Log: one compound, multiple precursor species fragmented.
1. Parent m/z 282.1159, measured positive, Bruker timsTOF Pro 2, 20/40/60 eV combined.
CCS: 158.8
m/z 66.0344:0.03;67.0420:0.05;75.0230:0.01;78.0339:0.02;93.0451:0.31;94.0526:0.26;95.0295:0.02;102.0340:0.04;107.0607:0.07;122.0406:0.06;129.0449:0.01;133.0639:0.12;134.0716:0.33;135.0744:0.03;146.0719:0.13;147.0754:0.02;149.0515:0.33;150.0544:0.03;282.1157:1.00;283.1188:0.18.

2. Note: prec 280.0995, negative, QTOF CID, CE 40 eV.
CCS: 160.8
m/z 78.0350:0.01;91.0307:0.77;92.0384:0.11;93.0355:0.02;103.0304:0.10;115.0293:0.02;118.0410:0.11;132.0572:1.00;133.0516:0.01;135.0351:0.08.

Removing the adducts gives 281.1086 from 282.1159 as [M+H]+, 281.1068 from 280.0995 as [M-H]-.
Question: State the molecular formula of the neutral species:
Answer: C15H12FN5
Question: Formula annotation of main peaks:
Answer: from the [M+H]+ precursor, 149.0515 C8H6FN2+, 146.0719 C8H8N3+, 134.0716 C7H8N3+, 133.0639 C7H7N3+, 122.0406 C7H5FN+
Question: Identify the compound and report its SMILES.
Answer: N#Cc1c(F)cccc1NCCc1nnc2ccccn12
